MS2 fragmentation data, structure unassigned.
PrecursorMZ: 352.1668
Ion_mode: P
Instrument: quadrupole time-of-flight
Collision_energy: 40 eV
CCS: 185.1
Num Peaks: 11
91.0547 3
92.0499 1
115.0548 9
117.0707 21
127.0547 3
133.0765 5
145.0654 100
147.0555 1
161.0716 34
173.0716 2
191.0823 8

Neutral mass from [M+H]+: 352.1668 - 1.0073 = 351.1595 Da.
Exam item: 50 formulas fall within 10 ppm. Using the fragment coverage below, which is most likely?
C17H22FN3O4 +0.3 ppm, 100%
C20H21N3O3 +3.5 ppm, 100%
C15H22ClN7O +5.9 ppm, 100%
C17H25N3O3S -6.1 ppm, 100%
Tie-break: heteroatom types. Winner C20H21N3O3 (+3.5 ppm, RDBE 12); runner-up C17H22FN3O4 needs more element kinds.
How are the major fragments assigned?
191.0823 C10H11N2O2+, loss of C10H11NO
161.0716 C9H9N2O+, loss of C11H13NO2
145.0654 C10H9O+, loss of C10H13N3O2
133.0765 C8H9N2+, loss of C12H13NO3
127.0547 C10H7+, loss of C10H15N3O3
117.0707 C9H9+, loss of C11H13N3O3
115.0548 C9H7+, loss of C11H15N3O3
91.0547 C7H7+, loss of C13H15N3O3
Our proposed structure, CC(NC(=O)c1cccnc1N1CCOCC1)c1cc2ccccc2o1, matches the formula C20H21N3O3.
